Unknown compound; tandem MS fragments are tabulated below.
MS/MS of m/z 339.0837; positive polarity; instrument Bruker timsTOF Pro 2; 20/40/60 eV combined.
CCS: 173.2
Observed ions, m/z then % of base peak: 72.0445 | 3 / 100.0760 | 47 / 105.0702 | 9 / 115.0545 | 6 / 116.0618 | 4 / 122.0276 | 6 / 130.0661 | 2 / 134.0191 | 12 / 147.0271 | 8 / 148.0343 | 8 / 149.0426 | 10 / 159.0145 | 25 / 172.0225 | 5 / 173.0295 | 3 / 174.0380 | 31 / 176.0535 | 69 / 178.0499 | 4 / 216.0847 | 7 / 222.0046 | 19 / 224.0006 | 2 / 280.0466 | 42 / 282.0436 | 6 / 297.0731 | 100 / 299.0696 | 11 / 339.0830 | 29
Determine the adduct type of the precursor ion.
[M+H]+
Elemental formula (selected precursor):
C15H19N2O3S2+
What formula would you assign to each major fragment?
297.0731 C13H17N2O2S2+, 176.0535 C10H10NS+, 100.0760 C5H10NO+
Deduce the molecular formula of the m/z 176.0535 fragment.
C10H10NS+
Name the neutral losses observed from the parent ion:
C2H2O (ketene) to 297.0731
What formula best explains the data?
C15H18N2O3S2
What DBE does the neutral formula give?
8
SMILES:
CC(=O)NCCCS(=O)(=O)c1nc(-c2ccc(C)cc2)cs1
